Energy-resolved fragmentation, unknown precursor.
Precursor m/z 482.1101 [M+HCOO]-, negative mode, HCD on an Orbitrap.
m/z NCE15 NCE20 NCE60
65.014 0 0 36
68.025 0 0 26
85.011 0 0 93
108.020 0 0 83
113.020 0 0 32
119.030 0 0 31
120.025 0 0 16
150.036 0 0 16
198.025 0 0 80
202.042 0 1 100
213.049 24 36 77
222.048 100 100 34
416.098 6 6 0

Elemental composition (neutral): C22H17F2N5OS. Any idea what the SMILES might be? CC(c1nc(-c2ccc(C#N)cc2)cs1)C(O)(Cn1cncn1)c1ccc(F)cc1F. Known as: Ravuconazole.
